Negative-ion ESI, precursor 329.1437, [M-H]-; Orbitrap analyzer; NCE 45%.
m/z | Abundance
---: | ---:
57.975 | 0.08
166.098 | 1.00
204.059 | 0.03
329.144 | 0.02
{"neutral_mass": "330.1514", "candidate_formulas": "C15H24FN2O3P (+0.4 ppm), C9H26N6O3S2 (+0.6 ppm), C17H22N4OS (-1.4 ppm), C13H25ClF2N2O3 (-3.6 ppm), C12H26O10 (-4.9 ppm); 22 CHNOPSFCl formulas within 5 ppm", "formula": "C17H22N4OS", "fragments": "204.059 C10H10N3S-", "smiles": "Cc1cc(C)cc(-c2nnc(NC(=O)CCC3CCNC3)s2)c1"}
